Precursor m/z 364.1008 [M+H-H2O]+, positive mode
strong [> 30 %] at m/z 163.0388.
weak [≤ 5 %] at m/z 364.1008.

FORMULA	C21H19NO4S
FRAGMENTS	163.0388 C9H7O3+
GROUPS	amide, alcohol, benzene ring, thiophene
SMILES	O=C(NCC(O)c1ccc(-c2cccs2)cc1)c1cccc2c1OCCO2
INSTRUMENT	Orbitrap ID-X
COLLISION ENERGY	NCE 30%
